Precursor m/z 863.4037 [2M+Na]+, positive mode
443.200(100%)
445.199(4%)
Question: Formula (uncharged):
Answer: C22H32N2O4S
Question: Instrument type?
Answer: Bruker timsTOF Pro 2
Question: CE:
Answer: 60 eV
Question: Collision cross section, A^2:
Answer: 282.7
